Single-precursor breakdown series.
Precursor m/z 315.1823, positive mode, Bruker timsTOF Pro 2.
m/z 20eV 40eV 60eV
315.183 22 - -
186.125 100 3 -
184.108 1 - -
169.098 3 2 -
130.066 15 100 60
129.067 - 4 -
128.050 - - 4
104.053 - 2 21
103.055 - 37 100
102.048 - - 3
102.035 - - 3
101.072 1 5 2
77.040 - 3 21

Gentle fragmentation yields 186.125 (C8H16N3O2+) as the main ion, while stronger fragmentation makes 103.055 (C8H7+) the main ion.
adduct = [M+H]+
fragments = 186.125 C8H16N3O2+; 130.066 C9H8N+; 103.055 C8H7+; 77.040 C6H5+
formula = C17H22N4O2
smiles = CCN(CC(=O)N1CCNC(=O)C1)C(C)c1ccc(C#N)cc1
